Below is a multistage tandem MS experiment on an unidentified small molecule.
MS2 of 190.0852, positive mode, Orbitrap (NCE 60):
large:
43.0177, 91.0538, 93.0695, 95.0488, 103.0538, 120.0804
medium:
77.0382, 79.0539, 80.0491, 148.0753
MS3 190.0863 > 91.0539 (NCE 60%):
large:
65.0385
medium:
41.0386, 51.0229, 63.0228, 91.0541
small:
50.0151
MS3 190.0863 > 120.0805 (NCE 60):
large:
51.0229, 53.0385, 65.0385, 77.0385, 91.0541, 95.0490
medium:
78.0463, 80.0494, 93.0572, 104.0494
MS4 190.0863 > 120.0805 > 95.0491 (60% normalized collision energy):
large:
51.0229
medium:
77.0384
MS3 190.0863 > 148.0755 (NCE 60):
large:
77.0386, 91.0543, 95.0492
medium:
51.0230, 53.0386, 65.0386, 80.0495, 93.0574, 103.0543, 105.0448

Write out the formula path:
C11H12NO2+ -(C4H5NO2)-> C7H7+
C11H12NO2+ -(C3H2O2)-> C8H10N+
C11H12NO2+ -(C2H2O)-> C9H10NO+
Selected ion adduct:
[M+H-H2O]+
Proposed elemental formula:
C11H13NO3
In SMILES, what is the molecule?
c1c(C)cc(C)c(NC(C)=O)c1C(=O)O
Identified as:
2-acetamido-3,5-dimethylbenzoic acid
